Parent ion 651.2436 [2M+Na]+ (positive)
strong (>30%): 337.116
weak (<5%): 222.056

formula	C17H18N2O4
precursor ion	C34H36N4NaO8+
fragments	337.116 C17H18N2NaO4+
smiles	NC(=O)C1CN(C(=O)COc2ccc3ccccc3c2)CCO1
instrument	Bruker timsTOF Pro 2
collision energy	40 eV
ccs	237.2
